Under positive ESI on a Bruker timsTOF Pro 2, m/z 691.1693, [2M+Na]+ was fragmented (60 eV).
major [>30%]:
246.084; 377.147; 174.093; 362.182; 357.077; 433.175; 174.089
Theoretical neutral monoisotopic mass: 334.0896. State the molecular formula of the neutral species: C14H17ClF2N2O3. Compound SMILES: CC(C)Oc1ncc(C(=O)N2CCC(O)(C(F)F)C2)cc1Cl.
